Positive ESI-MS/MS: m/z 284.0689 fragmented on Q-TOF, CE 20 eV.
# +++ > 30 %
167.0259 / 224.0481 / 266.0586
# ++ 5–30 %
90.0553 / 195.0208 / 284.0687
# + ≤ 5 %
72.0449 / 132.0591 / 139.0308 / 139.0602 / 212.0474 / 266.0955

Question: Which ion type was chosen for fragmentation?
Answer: [M+H]+
Question: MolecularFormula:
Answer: C13H14ClNO4
Question: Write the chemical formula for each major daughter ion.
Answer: 266.0586 C13H13ClNO3+; 224.0481 C11H11ClNO2+; 167.0259 C9H8ClO+
Question: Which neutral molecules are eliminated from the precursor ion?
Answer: H2O (water) to 266.0586, C2H4O2 (acetic acid) to 224.0481
Question: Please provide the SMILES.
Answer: O=C(O)CCNC(=O)C1COc2ccc(Cl)cc2C1
